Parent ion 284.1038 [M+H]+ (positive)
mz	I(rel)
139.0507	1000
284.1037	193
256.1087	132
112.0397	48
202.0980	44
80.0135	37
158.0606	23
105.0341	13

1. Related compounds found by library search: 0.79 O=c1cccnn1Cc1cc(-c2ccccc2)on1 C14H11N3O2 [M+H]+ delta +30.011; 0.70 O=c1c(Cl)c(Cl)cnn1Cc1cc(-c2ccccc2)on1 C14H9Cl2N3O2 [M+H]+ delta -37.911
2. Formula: C15H13N3O3
3. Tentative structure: COc1ccc(=O)n(Cc2cc(-c3ccccc3)on2)n1
4. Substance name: 6-methoxy-2-[(5-phenyl-1,2-oxazol-3-yl)methyl]-2,3-dihydropyridazin-3-one
5. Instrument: Bruker timsTOF Pro 2
6. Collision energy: 20 eV
7. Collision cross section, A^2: 162.2
